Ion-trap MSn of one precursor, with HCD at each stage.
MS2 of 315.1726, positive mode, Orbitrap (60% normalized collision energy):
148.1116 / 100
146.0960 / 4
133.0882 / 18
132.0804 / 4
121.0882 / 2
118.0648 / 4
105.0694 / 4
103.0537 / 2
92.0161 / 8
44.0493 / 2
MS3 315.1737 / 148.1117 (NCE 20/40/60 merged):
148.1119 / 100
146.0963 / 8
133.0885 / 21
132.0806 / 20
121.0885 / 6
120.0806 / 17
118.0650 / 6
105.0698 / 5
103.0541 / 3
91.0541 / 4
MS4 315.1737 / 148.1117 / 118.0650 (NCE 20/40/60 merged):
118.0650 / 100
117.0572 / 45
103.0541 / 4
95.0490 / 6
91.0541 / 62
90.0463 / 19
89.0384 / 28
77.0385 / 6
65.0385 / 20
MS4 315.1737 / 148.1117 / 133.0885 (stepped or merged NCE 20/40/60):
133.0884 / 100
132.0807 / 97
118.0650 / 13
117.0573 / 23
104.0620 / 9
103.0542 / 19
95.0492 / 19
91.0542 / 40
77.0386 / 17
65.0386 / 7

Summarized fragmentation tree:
C15H27N2O3S+, minus C5H13NO3S gives C10H14N+, minus C2H6 gives C8H8N+
C15H27N2O3S+, minus C5H13NO3S gives C10H14N+, minus CH3 gives C9H11N+
1. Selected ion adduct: [M+H]+
2. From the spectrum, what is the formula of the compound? C15H26N2O3S
3. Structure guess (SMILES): CC(NCCC(C)(C)O)c1ccc(S(=O)(=O)N(C)C)cc1
